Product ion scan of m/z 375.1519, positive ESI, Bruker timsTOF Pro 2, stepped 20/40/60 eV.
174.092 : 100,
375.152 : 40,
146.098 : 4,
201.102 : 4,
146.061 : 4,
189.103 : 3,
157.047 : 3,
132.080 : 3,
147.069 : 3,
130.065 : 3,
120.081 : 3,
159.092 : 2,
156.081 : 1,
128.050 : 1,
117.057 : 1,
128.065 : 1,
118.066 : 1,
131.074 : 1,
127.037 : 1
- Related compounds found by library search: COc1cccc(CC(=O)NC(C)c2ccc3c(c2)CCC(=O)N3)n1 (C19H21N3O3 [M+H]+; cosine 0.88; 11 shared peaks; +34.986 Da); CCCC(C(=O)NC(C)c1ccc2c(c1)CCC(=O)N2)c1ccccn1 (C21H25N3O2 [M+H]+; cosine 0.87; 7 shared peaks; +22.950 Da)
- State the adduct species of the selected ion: [M+H]+
- Which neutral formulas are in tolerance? C20H20F2N2O3 (+1.1 ppm), C18H20ClFN6 (+6.5 ppm), C14H25ClF2N2O5 (+7.0 ppm); 101 CHNOPSFCl formulas within 10 ppm
- Formula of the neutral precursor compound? C20H20F2N2O3
- Which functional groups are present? amide; lactam; methoxy; benzene ring; aryl fluoride
- Output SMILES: O(C)C(C(=O)NC(C)c1ccc2c(c1)CCC(=O)N2)c1cc(F)cc(F)c1
